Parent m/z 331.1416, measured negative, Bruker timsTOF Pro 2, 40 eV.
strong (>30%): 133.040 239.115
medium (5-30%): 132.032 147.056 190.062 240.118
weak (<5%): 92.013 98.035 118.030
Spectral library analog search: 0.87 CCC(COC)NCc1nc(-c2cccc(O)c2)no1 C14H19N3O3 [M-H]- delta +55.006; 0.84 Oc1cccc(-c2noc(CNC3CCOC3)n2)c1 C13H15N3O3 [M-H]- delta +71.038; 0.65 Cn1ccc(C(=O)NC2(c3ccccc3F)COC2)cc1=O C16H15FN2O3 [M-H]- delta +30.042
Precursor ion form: [M-H]-
Which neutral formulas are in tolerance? C16H20N4O4 (+1.3 ppm), C15H24O8 (+5.3 ppm), C13H24N4O4S (-8.9 ppm); 48 CHNOPSFCl formulas within 10 ppm
Molecular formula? C16H20N4O4
Product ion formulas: 239.115 C10H15N4O3-, 190.062 C9H8N3O2-, 147.056 C8H7N2O-, 133.040 C7H5N2O-
Assigned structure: N1(C(=O)OC)CCC(NCc2nc(-c3cccc(O)c3)no2)CC1
Compound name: methyl 4-({[3-(3-hydroxyphenyl)-1,2,4-oxadiazol-5-yl]methyl}amino)piperidine-1-carboxylate
